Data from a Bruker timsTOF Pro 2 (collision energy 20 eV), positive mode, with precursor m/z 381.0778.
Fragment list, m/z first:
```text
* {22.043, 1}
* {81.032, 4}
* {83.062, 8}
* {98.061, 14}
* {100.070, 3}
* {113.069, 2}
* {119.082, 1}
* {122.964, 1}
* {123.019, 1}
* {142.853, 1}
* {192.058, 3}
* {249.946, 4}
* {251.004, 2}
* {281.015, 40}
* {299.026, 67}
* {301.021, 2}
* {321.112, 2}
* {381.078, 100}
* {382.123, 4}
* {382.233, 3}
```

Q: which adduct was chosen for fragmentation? [M+H]+. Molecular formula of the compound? C16H17ClN4O3S. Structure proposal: Cn1cc(C2OCCCC2NS(=O)(=O)c2ccc(Cl)cc2C#N)cn1.
